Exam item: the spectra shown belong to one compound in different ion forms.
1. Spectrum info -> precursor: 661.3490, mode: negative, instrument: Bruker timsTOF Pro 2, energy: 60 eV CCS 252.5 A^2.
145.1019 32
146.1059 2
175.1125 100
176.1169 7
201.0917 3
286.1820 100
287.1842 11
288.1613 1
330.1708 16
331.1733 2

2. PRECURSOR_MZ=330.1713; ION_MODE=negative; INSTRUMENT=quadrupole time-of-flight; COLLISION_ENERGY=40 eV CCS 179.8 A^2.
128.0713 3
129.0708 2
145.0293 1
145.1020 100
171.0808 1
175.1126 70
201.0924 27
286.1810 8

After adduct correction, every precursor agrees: 331.1781 from 661.3490 as [2M-H]-, 331.1786 from 330.1713 as [M-H]-.
{"formula": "C19H25NO4", "fragments": "from the [M-H]- precursor, 286.1810 C18H24NO2-, 201.0924 C13H13O2-, 175.1126 C12H15O-, 145.1020 C11H13-", "smiles": "Cc1ccccc1C1(C(=O)N2CCCC2CC(=O)O)CCOCC1"}
